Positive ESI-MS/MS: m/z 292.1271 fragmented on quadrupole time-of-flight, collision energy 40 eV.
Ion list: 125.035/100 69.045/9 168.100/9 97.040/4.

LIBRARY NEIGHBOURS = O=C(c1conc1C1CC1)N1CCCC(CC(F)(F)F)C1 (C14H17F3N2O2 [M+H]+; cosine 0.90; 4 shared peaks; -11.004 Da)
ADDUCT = [M+H]+
NEUTRAL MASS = 291.1195
FORMULA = C12H16F3N3O2
FRAGMENTS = 168.100 C7H13F3N+, 125.035 C5H5N2O2+, 69.045 C3H5N2+
SMILES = Cn1cc(C(=O)N2CCCC(CC(F)(F)F)C2)[nH]c1=O
